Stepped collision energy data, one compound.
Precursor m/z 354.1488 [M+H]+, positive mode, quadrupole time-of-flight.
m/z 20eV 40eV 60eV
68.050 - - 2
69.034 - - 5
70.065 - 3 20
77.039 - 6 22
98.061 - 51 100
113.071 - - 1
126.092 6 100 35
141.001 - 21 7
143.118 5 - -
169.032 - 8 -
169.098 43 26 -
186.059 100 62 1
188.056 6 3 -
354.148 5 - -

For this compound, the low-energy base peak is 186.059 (C8H12NO2S+) and the high-energy base peak is 98.061 (C5H8NO+).
Fragments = 186.059 C8H12NO2S+; 169.098 C8H13N2O2+; 141.001 C6H5O2S+; 126.092 C7H12NO+; 98.061 C5H8NO+; 77.039 C6H5+; 70.065 C4H8N+
Formula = C16H23N3O4S
Smiles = O=C(NCCCN1CCCC1=O)NCCS(=O)(=O)c1ccccc1
